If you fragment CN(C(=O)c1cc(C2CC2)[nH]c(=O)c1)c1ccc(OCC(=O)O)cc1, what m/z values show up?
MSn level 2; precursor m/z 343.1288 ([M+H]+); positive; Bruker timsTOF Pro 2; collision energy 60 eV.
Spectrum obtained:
MZ:77.0388 | rel_int:11 | label:C6H5+
MZ:79.0549 | rel_int:18 | label:C6H7+
MZ:90.0470 | rel_int:6 | label:C7H6+
MZ:91.0551 | rel_int:9 | label:C7H7+
MZ:106.0659 | rel_int:27 | label:C7H8N+
MZ:107.0496 | rel_int:6 | label:C7H7O+
MZ:116.0504 | rel_int:9 | label:C8H6N+
MZ:117.0577 | rel_int:13 | label:C8H7N+
MZ:120.0454 | rel_int:11 | label:C7H6NO+
MZ:122.0611 | rel_int:18 | label:C7H8NO+
MZ:134.0609 | rel_int:24 | label:C8H8NO+
MZ:135.0687 | rel_int:100 | label:C8H9NO+
Ion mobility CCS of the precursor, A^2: 177.6
